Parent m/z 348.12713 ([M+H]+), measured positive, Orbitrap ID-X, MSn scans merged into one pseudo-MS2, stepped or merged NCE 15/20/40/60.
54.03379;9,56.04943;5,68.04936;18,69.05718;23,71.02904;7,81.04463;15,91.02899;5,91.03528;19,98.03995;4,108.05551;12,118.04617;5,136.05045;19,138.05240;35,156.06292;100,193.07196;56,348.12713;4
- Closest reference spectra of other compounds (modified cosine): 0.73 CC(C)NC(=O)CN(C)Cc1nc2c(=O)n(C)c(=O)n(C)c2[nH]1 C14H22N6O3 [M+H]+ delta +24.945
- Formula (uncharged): C13H16F3N5O3
- Structure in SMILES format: Cn1c(=O)c2[nH]c(CN3CCC(O)(C(F)(F)F)C3)nc2n(C)c1=O
